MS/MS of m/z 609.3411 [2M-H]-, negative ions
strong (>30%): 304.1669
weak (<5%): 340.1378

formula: C16H23N3O3
instrument: Bruker timsTOF Pro 2
collision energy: 20 eV
ccs: 248.8
